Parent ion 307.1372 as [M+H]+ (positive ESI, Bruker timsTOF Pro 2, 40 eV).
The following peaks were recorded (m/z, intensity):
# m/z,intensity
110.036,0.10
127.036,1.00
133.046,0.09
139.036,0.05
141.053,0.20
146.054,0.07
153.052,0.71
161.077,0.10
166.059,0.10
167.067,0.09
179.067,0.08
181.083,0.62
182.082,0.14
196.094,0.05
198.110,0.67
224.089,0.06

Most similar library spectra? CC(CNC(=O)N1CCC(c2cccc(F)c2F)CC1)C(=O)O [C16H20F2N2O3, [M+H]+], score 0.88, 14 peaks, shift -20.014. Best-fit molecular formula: C15H16F2N4O. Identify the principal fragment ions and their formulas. 198.110 C11H14F2N+; 181.083 C11H11F2+; 153.052 C9H7F2+; 141.053 C8H7F2+; 127.036 C7H5F2+. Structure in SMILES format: O=C(Nc1cn[nH]c1)N1CCC(c2ccc(F)c(F)c2)CC1.
